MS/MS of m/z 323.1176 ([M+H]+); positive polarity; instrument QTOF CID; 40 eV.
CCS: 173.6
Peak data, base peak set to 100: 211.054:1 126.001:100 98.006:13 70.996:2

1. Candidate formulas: C14H18N4O3S (+1.1 ppm), C10H22F3N2O2PS (+3.6 ppm), C13H23ClN2O3S (-4.6 ppm), C10H18N4O8 (-6.6 ppm), C13H21Cl2FN4 (-7.5 ppm); 60 CHNOPSFCl formulas within 10 ppm
2. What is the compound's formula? C14H18N4O3S
3. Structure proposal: Cc1ncsc1C(=O)N1CCOCC1c1nnc(C(C)C)o1
